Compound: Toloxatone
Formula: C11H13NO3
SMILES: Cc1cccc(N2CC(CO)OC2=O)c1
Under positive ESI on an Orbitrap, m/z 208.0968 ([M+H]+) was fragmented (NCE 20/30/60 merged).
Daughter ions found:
| m/z | rel. int. |
|---|---|
| 57.033 | 83 |
| 65.039 | 57 |
| 91.054 | 513 |
| 92.062 | 145 |
| 93.070 | 97 |
| 95.049 | 55 |
| 106.065 | 61 |
| 109.065 | 73 |
| 118.065 | 54 |
| 120.081 | 999 |
| 130.066 | 50 |
| 134.060 | 144 |
| 146.096 | 115 |
| 152.070 | 71 |
| 164.107 | 47 |
| 208.097 | 322 |
